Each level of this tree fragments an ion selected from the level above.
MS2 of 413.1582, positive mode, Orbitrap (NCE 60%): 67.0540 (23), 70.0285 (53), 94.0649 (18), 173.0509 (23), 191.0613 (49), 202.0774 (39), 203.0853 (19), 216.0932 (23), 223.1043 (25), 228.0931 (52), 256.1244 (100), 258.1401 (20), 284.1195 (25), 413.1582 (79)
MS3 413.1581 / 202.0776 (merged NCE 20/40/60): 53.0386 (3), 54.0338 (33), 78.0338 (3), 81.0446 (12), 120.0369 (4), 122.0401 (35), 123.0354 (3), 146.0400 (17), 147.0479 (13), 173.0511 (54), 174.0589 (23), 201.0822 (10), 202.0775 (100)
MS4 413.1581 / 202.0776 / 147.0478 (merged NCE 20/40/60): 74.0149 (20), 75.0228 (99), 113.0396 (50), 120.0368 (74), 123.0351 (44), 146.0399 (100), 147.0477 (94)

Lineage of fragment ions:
C22H20F3N4O+, minus C11H11F2NO gives C11H9FN3+, minus C2H3N2 gives C9H6FN+
{"adduct": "[M+H]+", "formula": "C22H19F3N4O", "smiles": "C1CC(C(=O)Nc2cc(F)cc(F)c2)CN(c2ccnc(-c3ccc(F)cc3)n2)C1"}
